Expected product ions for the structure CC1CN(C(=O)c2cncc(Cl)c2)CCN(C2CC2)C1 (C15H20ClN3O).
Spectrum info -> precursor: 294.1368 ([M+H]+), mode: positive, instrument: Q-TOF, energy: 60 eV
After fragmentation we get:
mass/charge: 75.0107 76.0181 84.9842 111.9953 139.9902
I(rel): 0.03 0.25 0.04 1.00 0.19
